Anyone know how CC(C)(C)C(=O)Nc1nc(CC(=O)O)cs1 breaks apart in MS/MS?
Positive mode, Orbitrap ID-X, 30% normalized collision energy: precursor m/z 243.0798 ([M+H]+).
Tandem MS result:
57.070 100 C4H9+
197.074 44 C9H13N2OS+
243.080 7 C10H15N2O3S+
113.017 6 C4H5N2S+
159.022 4 C5H7N2O2S+
